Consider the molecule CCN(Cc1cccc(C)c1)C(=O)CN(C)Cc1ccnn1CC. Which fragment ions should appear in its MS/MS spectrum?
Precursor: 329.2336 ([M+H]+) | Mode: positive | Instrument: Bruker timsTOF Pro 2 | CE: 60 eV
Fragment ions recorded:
81.0458|1.00
105.0712|0.09
109.0768|0.48
Ion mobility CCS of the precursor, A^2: 181.0
